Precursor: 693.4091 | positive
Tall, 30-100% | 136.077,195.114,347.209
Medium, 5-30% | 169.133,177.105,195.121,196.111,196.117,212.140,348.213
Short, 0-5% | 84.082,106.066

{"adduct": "[2M+H]+", "formula": "C18H26N4O3", "precursor_ion": "C36H53N8O6+", "fragments": "347.209 C18H27N4O3+, 195.114 C10H15N2O2+, 136.077 C8H10NO+", "groups": "lactam, methoxy, urea, pyridine, piperidine", "name": "N-[1-(3-methoxypyridin-4-yl)ethyl]-4-(2-oxopyrrolidin-1-yl)piperidine-1-carboxamide", "smiles": "C1CC(N2CCCC2=O)CCN1C(=O)NC(C)c1ccncc1OC", "instrument": "Bruker timsTOF Pro 2", "collision_energy": "60 eV", "ccs": "255.7"}
